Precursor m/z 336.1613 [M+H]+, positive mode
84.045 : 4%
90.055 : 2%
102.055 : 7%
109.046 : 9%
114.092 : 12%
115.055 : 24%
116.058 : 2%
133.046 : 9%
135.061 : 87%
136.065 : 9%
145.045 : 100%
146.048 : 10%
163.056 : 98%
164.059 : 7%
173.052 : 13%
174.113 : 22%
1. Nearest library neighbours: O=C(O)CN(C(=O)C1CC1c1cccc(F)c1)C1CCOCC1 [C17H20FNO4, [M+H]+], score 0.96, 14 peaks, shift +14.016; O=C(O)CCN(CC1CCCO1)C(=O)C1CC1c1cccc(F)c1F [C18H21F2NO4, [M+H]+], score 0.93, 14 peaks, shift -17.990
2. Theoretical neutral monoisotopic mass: 335.1533
3. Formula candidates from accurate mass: C18H22FNO4 (+2.2 ppm), C19H23F2NS (+6.3 ppm), C9H21F4N7S (+7.4 ppm), C16H22ClN5O (+8.2 ppm); 39 CHNOPSFCl formulas within 10 ppm
4. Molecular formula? C18H22FNO4
5. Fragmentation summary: 174.113 C8H16NO3+, 163.056 C10H8FO+, 145.045 C10H6F+, 135.061 C9H8F+, 115.055 C9H7+
6. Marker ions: 109.046 = fluorobenzyl
7. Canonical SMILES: C1COCCC1N(CCC(=O)O)C(=O)C1CC1c1cccc(F)c1
8. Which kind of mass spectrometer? Bruker timsTOF Pro 2
9. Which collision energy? 40 eV
10. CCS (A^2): 179.1
